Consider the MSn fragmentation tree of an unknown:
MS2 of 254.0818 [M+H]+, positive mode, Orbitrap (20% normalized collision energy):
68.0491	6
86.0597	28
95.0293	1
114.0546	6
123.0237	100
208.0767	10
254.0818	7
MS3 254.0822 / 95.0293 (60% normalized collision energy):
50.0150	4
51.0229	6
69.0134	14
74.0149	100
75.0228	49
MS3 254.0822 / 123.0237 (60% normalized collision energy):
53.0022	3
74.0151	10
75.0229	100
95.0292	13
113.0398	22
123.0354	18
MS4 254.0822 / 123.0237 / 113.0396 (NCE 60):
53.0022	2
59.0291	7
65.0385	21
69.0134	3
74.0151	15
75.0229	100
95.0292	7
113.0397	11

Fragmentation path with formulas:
C12H13FNO4+, minus C6H9NO4 gives C6H4F+
C12H13FNO4+, minus C5H9NO3 gives C7H4FO+
formula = C12H12FNO4
smiles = O=C(O)C1CC(O)CN1C(=O)c1ccc(F)cc1
